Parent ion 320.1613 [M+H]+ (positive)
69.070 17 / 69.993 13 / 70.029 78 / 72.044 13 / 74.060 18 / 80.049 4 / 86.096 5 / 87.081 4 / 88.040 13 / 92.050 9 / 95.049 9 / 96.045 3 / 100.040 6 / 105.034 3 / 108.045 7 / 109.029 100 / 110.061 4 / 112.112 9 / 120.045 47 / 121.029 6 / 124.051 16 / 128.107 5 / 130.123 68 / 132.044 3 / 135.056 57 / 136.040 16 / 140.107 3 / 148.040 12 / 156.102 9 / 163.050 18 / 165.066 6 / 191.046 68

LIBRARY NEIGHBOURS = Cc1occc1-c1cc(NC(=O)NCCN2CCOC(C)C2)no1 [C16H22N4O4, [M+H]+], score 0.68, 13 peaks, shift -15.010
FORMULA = C16H21N3O4
PRECURSOR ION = C16H22N3O4+
FRAGMENTS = 130.123 C7H16NO+, 109.029 C6H5O2+, 70.029 C3H4NO+
NAME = N-[5-(2-methylfuran-3-yl)-1,2-oxazol-3-yl]-2-propylmorpholine-4-carboxamide
SMILES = CCCC1CN(C(=O)Nc2cc(-c3ccoc3C)on2)CCO1
INSTRUMENT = Bruker timsTOF Pro 2
COLLISION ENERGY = 40 eV
CCS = 182.2
